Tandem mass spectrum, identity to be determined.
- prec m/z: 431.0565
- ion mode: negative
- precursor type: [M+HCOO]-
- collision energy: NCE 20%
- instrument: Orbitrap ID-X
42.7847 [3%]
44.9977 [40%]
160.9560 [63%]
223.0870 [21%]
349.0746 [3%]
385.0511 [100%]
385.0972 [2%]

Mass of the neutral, [M+HCOO]- basis: 431.0565 - 44.9982 = 386.0583 Da
108 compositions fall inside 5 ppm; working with C20H16Cl2N2O2 (-1.5 ppm; RDBE 13).
The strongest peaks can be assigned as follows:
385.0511 C20H15Cl2N2O2-, loss of formic acid from the adduct (CH2O2)
349.0746 C20H14ClN2O2-, loss of CH3ClO2
223.0870 C14H11N2O-, loss of C7H6Cl2O3
160.9560 C6H3Cl2O-, loss of C15H14N2O3
Give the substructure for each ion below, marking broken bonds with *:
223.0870 *Cc1ccc(C(=O)NCc2ccccn2)cc1
160.9560 *Oc1cc(Cl)ccc1Cl
Which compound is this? 4-[(2,5-dichlorophenoxy)methyl]-N-(pyridin-2-ylmethyl)benzamide, C20H16Cl2N2O2, SMILES O=C(NCc1ccccn1)c1ccc(COc2cc(Cl)ccc2Cl)cc1.
